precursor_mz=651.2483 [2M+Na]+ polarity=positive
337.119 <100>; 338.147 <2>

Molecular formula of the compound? C15H15FN6O
Can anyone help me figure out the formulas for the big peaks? 337.119 C15H15FN6NaO+
Instrument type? Bruker timsTOF Pro 2
Collision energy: 40 eV
Collision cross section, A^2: 240.9
